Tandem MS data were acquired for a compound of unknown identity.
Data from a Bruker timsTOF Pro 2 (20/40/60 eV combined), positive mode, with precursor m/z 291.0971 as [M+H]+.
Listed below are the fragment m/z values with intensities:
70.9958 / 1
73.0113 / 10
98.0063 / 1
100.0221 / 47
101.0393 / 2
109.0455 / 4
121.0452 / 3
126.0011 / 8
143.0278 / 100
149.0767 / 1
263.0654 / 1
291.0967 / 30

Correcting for [M+H]+, the parent compound comes out at 291.0971 - 1.0073 = 290.0898 Da.
formula_candidates=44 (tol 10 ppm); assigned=C15H15FN2OS; error=+3.1 ppm; rdbe=9
Proposed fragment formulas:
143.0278 C5H7N2OS+, loss of C10H9F
126.0011 C5H4NOS+, loss of C10H12FN
121.0452 C8H6F+, loss of C7H10N2OS
109.0455 C7H6F+, loss of C8H10N2OS; fluorobenzyl
100.0221 C4H6NS+, loss of C11H10FNO
Fragment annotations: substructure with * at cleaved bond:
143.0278 *NC(=O)c1scnc1C
126.0011 *C(=O)c1scnc1C
100.0221 *c1scnc1C
With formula C15H15FN2OS, the structure that explains the spectrum is Cc1ncsc1C(=O)NC1(c2ccc(F)cc2)CCC1.
